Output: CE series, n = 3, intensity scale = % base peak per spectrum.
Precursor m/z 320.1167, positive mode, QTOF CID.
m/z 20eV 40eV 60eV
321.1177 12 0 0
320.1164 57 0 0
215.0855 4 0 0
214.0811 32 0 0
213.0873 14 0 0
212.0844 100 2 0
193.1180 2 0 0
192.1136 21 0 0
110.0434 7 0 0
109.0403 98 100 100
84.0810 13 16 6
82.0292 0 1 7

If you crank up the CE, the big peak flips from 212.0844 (C11H15ClNO+) to 109.0403 (C5H5N2O+).
{"adduct": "[M+H]+", "fragments": "212.0844 C11H15ClNO+; 192.1136 C10H14N3O+; 109.0403 C5H5N2O+; 84.0810 C5H10N+", "formula": "C16H18ClN3O2", "smiles": "Cc1[nH]ncc1C(=O)N1CCC(Oc2ccccc2Cl)CC1"}
